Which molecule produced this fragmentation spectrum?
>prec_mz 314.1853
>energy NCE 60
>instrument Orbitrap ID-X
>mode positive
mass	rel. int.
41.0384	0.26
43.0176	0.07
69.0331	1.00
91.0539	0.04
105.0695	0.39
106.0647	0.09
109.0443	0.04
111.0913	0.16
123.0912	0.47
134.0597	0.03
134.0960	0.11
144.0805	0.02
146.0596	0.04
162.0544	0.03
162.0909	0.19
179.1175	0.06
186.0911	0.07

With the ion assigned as [M+H]+, the free molecule has mass 314.1853 - 1.0073 = 313.1780.
A 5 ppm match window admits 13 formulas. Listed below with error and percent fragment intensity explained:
C13H24ClN7 -0.5 ppm, 60%
C11H20FN9O +1.7 ppm, 99%
C8H21F2N9O2 -1.9 ppm, 64%
C18H23N3O2 -3.2 ppm, 99%
Parsimony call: C18H23N3O2 (-3.2 ppm, RDBE 9) beats C11H20FN9O, which covers the fragments equally but needs more heteroatom kinds.
Fragment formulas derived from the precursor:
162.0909 C10H12NO+, loss of C8H12N2O
123.0912 C7H11N2+, loss of C11H13NO2
111.0913 C6H11N2+, loss of C12H13NO2
69.0331 C4H5O+, loss of C14H19N3O
41.0384 C3H5+, loss of C15H19N3O2
Fragment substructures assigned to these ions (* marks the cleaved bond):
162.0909 *CC(C)C(=O)Nc1ccc(*)cc1
123.0912 *Cn1nc(C)c(C)c1C
111.0913 *n1nc(C)c(C)c1C
69.0331 *CC(C)C(*)=O
What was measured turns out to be CC(=O)c1ccc(NC(=O)C(C)Cn2nc(C)c(C)c2C)cc1, i.e. C18H23N3O2.
